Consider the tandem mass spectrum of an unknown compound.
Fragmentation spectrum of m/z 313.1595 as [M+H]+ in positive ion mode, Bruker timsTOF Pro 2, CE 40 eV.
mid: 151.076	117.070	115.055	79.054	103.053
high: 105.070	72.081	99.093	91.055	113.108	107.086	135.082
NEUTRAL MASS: 312.1508
PRECURSOR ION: C15H25N2O3S+
FORMULA: C15H24N2O3S
RDBE: 5
SMILES: CCN1CCN(S(=O)(=O)c2ccc(OC)c(C)c2C)CC1
